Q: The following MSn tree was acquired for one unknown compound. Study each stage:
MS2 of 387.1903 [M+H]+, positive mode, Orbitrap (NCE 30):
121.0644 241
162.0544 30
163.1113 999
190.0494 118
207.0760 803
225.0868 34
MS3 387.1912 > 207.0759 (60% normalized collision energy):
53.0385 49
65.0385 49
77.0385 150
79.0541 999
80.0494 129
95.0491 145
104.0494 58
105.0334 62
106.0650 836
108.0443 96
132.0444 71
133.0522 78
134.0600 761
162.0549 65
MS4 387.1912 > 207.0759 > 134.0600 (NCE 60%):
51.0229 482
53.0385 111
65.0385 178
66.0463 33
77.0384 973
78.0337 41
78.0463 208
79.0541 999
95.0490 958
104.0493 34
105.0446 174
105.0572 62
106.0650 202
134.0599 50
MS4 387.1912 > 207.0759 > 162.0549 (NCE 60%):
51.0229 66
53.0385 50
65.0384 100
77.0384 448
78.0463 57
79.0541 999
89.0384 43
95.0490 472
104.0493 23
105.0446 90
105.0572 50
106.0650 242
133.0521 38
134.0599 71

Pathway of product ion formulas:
C21H27N2O5+ -(C11H16O2)-> C10H11N2O3+ -(C2H3NO2)-> C8H8NO+
C21H27N2O5+ -(C11H16O2)-> C10H11N2O3+ -(CH3NO)-> C9H8NO2+
1. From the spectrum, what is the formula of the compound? C21H26N2O5
2. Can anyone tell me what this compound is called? Olodaterol
3. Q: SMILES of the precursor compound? COc1ccc(CC(C)(C)NCC(O)c2cc(O)cc3c2OCC(=O)N3)cc1
